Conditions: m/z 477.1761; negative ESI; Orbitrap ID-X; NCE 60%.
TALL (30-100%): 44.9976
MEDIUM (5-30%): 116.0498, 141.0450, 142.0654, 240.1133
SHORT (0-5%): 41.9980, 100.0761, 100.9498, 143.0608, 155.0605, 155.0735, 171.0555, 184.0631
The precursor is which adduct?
[M+HCOO]-
What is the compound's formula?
C24H24N4O4
Putative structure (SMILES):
CC(C)Cc1nnc(-c2cc3ccccc3n2CC(=O)NCc2ccc3c(c2)OCO3)o1
